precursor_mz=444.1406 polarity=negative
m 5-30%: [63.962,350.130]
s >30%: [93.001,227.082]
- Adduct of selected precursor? [M-H]-
- Write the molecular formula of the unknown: C22H24FN3O4S
- Give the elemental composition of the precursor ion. C22H23FN3O4S-
- Substructure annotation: amide; lactam; aniline nitrogen; sulfonamide; benzene ring; aryl fluoride
- Assigned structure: CCS(=O)(=O)N1CCCc2cc(NC(=O)C3CC(=O)N(c4ccc(F)cc4)C3)ccc21
- Which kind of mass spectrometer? Orbitrap ID-X
- Energy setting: NCE 30
